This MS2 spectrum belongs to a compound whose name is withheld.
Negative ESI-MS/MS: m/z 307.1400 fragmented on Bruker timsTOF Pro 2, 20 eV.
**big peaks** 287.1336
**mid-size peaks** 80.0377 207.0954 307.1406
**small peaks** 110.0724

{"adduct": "[M-H]-", "neutral_mass": "308.1471", "precursor_ion": "C15H20FN4S-", "fragments": "287.1336 C15H19N4S-, 207.0954 C11H15N2S-, 110.0724 C5H8N3-, 80.0377 C4H4N2-", "neutral_losses": "FH (hydrogen fluoride) to 287.1336", "formula": "C15H21FN4S", "rdbe": "7", "groups": "tertiary amine; pyrrolidine; thiophene; imidazole", "smiles": "CN(Cc1ncc[nH]1)CC1CC(F)CN1Cc1cccs1"}
